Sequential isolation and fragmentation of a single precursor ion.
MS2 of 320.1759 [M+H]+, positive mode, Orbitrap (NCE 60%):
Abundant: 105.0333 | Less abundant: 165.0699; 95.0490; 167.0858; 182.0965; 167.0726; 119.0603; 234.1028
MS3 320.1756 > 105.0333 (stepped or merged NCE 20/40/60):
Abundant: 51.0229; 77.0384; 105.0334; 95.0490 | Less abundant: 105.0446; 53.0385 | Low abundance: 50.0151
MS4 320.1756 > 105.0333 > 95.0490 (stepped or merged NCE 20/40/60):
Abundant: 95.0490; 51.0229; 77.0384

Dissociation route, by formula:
C20H22N3O+ -(C13H17N3)-> C7H5O+
FORMULA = C20H21N3O
SMILES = O=C(NNC1=NC2(CCCC2)Cc2ccccc21)c1ccccc1
